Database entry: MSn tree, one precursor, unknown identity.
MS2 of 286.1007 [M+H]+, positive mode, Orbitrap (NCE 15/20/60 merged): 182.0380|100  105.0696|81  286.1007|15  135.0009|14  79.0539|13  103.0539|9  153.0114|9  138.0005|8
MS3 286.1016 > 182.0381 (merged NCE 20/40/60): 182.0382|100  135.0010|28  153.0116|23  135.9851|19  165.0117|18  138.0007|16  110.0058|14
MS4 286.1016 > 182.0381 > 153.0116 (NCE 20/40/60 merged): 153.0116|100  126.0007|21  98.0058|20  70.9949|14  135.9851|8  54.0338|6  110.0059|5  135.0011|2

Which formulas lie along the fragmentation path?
C15H16N3OS+ -(C8H8)-> C7H8N3OS+ -(CH3N)-> C6H5N2OS+
What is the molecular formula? C15H15N3OS. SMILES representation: CC(NCc1nc(=O)c2sccc2[nH]1)c1ccccc1.
